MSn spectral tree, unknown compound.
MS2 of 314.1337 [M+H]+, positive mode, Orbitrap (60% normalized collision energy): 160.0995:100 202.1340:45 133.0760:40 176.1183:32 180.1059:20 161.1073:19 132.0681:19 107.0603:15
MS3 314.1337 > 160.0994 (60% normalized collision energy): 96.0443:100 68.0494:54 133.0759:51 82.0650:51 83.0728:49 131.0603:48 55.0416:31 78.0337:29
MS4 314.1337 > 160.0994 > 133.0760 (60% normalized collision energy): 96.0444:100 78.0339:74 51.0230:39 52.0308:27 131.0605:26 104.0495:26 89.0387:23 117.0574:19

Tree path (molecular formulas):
C14H21FN3O2S+ -(C4H9FNO2S)-> C10H12N2+ -(C2H3)-> C8H9N2+
Anyone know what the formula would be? C14H20FN3O2S
What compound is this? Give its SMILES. O=S(=O)(c1ccnc(N2CCCC(F)C2)c1)N1CCCC1
